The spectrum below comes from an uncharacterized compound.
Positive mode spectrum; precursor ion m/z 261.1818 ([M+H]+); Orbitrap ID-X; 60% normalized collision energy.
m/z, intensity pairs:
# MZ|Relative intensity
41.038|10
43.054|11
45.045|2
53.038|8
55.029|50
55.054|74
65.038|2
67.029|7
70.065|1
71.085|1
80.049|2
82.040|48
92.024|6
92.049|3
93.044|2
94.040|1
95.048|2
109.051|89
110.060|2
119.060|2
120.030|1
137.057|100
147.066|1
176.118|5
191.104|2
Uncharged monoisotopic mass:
260.1749
Give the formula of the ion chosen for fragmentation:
C13H21N6+
Which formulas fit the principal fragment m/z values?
137.057 C4H5N6+, 55.054 C4H7+, 43.054 C3H7+
Ion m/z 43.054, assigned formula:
C3H7+
Precursor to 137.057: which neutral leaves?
C9H16
Provide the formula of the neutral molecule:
C13H20N6
Calc. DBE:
7
Structural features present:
aniline nitrogen; pyrimidine
Structure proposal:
C(CC)(CC)Nc1ncnc2c1nnn2CC1CC1
